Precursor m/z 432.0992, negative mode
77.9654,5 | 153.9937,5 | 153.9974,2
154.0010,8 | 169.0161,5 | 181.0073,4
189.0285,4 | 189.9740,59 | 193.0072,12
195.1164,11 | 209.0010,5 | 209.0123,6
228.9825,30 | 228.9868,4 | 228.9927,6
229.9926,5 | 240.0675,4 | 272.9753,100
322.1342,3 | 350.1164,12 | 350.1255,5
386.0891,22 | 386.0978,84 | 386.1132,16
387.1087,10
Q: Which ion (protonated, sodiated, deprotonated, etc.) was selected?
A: [M+HCOO]-
Q: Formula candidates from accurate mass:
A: C16H25Cl2F2NOS (+2.1 ppm), C16H22ClN3O4S (-2.5 ppm), C13H19ClN7O3P (+8.9 ppm); 144 CHNOPSFCl formulas within 10 ppm
Q: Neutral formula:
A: C16H22ClN3O4S
Q: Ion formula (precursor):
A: C17H23ClN3O6S-
Q: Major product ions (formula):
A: 386.0978 C16H21ClN3O4S-, 272.9753 C9H6ClN2O4S-, 189.9740 C6H5ClNO2S-
Q: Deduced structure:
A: CN(C(=O)CNC(=O)c1ccc(Cl)c(S(N)(=O)=O)c1)C1CCCCC1
Q: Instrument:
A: Bruker timsTOF Pro 2
Q: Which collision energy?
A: 40 eV
Q: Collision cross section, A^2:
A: 192.6
